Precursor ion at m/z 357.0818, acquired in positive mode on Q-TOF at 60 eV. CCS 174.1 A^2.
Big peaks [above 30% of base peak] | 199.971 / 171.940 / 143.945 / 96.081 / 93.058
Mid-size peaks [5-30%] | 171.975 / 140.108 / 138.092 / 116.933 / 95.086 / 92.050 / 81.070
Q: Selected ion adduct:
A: [M+H]+
Q: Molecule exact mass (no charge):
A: 356.0736
Q: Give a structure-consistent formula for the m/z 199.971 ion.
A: C7H7BrNO+
Q: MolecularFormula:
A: C15H21BrN2O3
Q: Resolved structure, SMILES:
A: CCn1cc(Br)cc1C(=O)N1CCCC(CCC(=O)O)C1
